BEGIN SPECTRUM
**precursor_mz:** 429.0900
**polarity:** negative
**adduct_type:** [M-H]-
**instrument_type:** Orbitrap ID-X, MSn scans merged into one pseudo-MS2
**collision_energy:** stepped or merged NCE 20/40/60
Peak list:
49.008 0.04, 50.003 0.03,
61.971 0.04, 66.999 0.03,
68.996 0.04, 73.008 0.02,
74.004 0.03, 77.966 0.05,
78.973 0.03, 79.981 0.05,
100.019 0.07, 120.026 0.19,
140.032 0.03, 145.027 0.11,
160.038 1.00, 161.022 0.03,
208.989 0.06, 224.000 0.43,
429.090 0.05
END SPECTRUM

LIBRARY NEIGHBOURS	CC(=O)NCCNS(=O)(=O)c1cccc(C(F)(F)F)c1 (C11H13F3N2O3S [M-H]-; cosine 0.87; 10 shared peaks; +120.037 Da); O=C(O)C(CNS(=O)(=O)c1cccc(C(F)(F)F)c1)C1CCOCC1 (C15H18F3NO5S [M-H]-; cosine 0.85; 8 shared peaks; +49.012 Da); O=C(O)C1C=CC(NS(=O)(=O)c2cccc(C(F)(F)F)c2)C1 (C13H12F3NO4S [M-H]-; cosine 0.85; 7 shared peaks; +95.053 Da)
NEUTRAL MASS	430.0974
CANDIDATE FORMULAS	C17H21ClFN4O4P (0.0 ppm), C19H18F4N2O3S (-0.3 ppm), C21H20Cl2N4O2 (+2.2 ppm), C12H15F5N8O2S (+3.2 ppm); 152 CHNOPSFCl formulas within 5 ppm
FORMULA	C19H18F4N2O3S
FRAGMENTS	224.000 C7H5F3NO2S-, 208.989 C7H4F3O2S-, 145.027 C7H4F3-, 120.026 C7H3FN-, 100.019 C7H2N-, 79.981 H2NO2S-, 77.966 NO2S-, 68.996 CF3-
RDBE	10
SMILES	O=C1CC(CNS(=O)(=O)c2cccc(C(F)(F)F)c2)CN1Cc1ccc(F)cc1
